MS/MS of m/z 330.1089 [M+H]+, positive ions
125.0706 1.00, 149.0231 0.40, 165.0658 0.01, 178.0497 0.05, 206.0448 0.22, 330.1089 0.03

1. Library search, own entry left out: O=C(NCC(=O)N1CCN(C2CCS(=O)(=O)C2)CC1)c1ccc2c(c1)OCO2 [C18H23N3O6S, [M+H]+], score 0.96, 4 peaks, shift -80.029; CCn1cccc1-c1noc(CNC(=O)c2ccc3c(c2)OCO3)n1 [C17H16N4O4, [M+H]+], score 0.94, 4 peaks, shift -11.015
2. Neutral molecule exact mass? 329.1012
3. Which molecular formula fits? C16H15N3O5
4. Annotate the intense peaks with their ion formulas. 206.0448 C10H8NO4+; 178.0497 C9H8NO3+; 149.0231 C8H5O3+; 125.0706 C6H9N2O+
5. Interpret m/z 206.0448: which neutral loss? C6H8N2O
6. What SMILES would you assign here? CC(=NNC(=O)CNC(=O)c1ccc2c(c1)OCO2)c1ccco1
7. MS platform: Orbitrap ID-X
8. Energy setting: 20% (normalized)
